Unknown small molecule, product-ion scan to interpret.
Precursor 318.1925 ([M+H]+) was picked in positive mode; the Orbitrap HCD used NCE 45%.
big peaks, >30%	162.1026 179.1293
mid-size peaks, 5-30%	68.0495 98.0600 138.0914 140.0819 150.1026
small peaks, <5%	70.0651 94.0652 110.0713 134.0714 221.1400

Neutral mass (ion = [M+H]+): 318.1925 - 1.0073 = 317.1852 Da.
9 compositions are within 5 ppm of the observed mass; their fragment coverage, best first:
C16H23N5O2 +0.2 ppm, 100%
C13H24FN5O3 -3.5 ppm, 60%
C11H24ClN9 +2.9 ppm, 48%
Final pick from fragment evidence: C16H23N5O2, at +0.2 ppm, RDBE 8.
Annotated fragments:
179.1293 C9H15N4+, loss of C7H9NO2
162.1026 C9H12N3+, loss of C7H12N2O2
150.1026 C8H12N3+, loss of C8H12N2O2
138.0914 C8H12NO+, loss of C8H12N4O
98.0600 C5H8NO+, loss of C11H16N4O
Assigned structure O=C(CC1CCCC(=O)N1)NCc1nnc(C2CC2)n1C1CC1; molecular formula C16H23N5O2.
